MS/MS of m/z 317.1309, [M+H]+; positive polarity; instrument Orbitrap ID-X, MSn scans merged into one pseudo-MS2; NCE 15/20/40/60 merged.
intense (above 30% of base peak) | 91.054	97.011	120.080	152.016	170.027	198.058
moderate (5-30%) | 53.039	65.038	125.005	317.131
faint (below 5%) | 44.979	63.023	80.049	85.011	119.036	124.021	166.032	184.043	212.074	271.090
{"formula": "C17H20N2O2S", "fragments": "198.058 C9H12NO2S+; 170.027 C7H8NO2S+; 152.016 C7H6NOS+; 125.005 C6H5OS+; 124.021 C6H6NS+; 120.080 C8H10N+; 91.054 C7H7+; 53.039 C4H5+", "class": "Thienopyridines", "name": "Tinoridine", "smiles": "CCOC(=O)c1c(N)sc2c1CCN(Cc1ccccc1)C2"}
